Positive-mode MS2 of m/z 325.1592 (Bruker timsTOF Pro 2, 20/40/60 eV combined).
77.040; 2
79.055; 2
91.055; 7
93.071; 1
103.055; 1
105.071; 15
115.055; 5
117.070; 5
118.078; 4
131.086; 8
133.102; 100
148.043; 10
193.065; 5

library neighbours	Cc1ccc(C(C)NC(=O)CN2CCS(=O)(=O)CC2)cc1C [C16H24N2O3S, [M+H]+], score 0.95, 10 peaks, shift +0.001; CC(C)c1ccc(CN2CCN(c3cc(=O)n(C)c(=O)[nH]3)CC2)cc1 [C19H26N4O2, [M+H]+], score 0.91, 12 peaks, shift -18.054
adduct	[M+H]+
formula	C16H24N2O3S
fragments	148.043 C5H10NO2S+, 133.102 C10H13+, 105.071 C8H9+
smiles	Cc1cc(C)cc(C(C)NC(=O)CN2CCS(=O)(=O)CC2)c1
name	N-[1-(3,5-dimethylphenyl)ethyl]-2-(1,1-dioxo-1lambda6-thiomorpholin-4-yl)acetamide
